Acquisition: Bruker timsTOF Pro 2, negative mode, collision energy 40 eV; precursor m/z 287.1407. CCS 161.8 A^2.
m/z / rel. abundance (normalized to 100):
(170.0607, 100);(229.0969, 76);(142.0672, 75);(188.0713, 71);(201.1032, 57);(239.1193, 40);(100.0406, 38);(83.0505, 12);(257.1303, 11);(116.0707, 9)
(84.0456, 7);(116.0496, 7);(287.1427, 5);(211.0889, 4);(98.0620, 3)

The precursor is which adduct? [M-H]-
Q: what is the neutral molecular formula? C16H20N2O3
Anyone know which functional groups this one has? amide; alcohol; benzene ring; indole; pyrrolidine
Structure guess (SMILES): O=C(CCc1ccc2[nH]ccc2c1)N1CC(O)CC1CO
